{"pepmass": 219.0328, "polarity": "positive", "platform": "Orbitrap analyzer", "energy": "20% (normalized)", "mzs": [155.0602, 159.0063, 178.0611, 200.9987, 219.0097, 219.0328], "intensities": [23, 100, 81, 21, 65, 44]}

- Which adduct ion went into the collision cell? [M+H-H2O]+
- Neutral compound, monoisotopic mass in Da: 236.0353
- Predicted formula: C11H9ClN2O2
- What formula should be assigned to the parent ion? C11H8ClN2O+
- Which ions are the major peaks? 200.9987 C11H4ClNO+
- What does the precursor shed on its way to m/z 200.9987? H4N
- Best-matching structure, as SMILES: Cc1cn(-c2ccccc2Cl)nc1C(=O)O
